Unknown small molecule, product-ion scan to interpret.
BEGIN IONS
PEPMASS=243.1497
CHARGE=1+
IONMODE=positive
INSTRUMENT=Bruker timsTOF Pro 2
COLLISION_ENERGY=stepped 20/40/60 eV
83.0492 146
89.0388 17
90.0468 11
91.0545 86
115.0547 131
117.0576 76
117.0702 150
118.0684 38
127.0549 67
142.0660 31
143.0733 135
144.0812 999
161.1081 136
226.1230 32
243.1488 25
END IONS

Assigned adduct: [M+H]+. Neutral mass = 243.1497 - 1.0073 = 242.1424 Da.
For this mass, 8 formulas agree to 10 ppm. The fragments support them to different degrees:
C15H18N2O +2.1 ppm, 98%
C12H19FN2O2 -2.6 ppm, 13%
C13H23O2P -4.7 ppm, 12%
C14H23ClO -5.4 ppm, 7%
C8H15FN8 +8.5 ppm, 91%
Fragments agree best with C15H18N2O, which has 8 rings plus double bonds and a +2.1 ppm error.
Product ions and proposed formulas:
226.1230 C15H16NO+, loss of ammonia (H3N)
161.1081 C10H13N2+, loss of C5H6O
144.0812 C10H10N+, loss of C5H9NO
143.0733 C10H9N+, loss of C5H10NO
127.0549 C10H7+, loss of C5H12N2O
117.0576 C8H7N+, loss of C7H12NO
115.0547 C9H7+, loss of C6H12N2O
91.0545 C7H7+, loss of C8H12N2O; benzyl/tropylium
83.0492 C5H7O+, loss of C10H12N2
Everything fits CC1CC1C(=O)NCCc1ccc2[nH]ccc2c1, a C15H18N2O molecule.
